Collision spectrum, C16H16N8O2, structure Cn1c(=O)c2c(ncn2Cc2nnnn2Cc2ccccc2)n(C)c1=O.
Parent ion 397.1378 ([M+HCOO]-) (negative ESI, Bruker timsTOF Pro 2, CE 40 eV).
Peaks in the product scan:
111.0242=45 114.0565=116 126.0555=118 131.0621=101 165.0913=141 168.0437=100 179.0560=1000 260.0772=98 267.0854=147
Collision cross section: 185.6
